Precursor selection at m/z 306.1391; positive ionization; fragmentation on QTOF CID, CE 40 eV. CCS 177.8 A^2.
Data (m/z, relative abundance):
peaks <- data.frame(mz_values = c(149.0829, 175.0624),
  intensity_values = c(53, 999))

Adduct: [M+H]+
Neutral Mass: 305.1310
Formula: C14H19N5OS
Fragments: 175.0624 C8H7N4O+; 149.0829 C7H9N4+
Groups: urea; thioether; pyridine
Smiles: Cc1nc2ccc(NC(=O)NCC3(C)CCCS3)cn2n1
Name: 3-{2-methyl-[1,2,4]triazolo[1,5-a]pyridin-6-yl}-1-[(2-methylthiolan-2-yl)methyl]urea
